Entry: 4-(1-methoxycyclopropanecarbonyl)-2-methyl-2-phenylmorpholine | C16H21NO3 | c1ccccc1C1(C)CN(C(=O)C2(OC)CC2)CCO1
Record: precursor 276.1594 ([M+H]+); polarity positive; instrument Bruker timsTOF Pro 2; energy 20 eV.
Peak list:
142.0860 = 0.08
143.0707 = 0.48
143.0857 = 0.12
160.1124 = 0.59
178.1230 = 0.10
244.1336 = 0.10
248.1650 = 0.14
276.1597 = 1.00
